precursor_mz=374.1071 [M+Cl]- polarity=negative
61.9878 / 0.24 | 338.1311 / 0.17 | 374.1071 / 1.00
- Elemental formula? C19H18FN3O2
- Which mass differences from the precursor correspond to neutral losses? ClH (hydrogen chloride) to 338.1311
- Any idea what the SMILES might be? Cn1cc(C(=O)NC(CC(N)=O)c2ccccc2)c2cc(F)ccc21
- MS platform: Orbitrap ID-X
- Energy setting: merged NCE 15/20/60
